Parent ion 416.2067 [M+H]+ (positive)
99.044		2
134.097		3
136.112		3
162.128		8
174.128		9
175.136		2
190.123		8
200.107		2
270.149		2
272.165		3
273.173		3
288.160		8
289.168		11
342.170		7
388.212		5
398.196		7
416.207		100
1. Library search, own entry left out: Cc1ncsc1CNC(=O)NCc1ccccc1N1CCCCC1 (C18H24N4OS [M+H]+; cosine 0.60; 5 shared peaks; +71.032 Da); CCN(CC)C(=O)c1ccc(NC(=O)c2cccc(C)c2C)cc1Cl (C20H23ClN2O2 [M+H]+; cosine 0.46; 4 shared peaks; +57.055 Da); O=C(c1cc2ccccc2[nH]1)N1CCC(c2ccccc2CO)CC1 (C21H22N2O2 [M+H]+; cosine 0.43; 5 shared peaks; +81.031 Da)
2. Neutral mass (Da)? 415.1995
3. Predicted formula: C23H29NO6
4. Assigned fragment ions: 289.168 C17H23NO3+, 288.160 C17H22NO3+, 190.123 C12H16NO+, 174.128 C12H16N+, 162.128 C11H16N+
5. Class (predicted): Organoheterocyclic compounds > Azepanes
6. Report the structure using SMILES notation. C1CCC2=C(C)C(=O)C3(OC(=O)C(C)=C3OC)C23CCC(C2CC(C)C(=O)O2)N3C1
7. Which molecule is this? Protostemotinine
8. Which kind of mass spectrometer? Orbitrap ID-X
9. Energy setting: NCE 20/45/60 merged
